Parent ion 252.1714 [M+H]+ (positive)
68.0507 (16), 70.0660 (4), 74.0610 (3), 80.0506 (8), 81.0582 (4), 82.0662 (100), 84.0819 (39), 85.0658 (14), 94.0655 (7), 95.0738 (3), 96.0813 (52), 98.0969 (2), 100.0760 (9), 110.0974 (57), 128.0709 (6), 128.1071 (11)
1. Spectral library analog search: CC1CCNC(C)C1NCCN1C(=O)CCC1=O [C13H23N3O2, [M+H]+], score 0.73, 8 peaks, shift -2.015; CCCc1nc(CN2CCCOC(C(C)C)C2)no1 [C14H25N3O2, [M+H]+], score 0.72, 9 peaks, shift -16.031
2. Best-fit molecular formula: C13H21N3O2
3. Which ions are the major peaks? 128.1071 C7H14NO+; 110.0974 C7H12N+; 100.0760 C5H10NO+; 96.0813 C6H10N+; 84.0819 C5H10N+; 82.0662 C5H8N+; 80.0506 C5H6N+; 68.0507 C4H6N+
4. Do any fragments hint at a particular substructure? 84.0819 = tetrahydropyridinium (piperidine type)
5. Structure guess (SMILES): Cc1cc(C)n(C2CCCN(C(C)C(=O)O)C2)n1
6. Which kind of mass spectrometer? Bruker timsTOF Pro 2
7. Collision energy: 60 eV
8. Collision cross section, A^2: 152.8
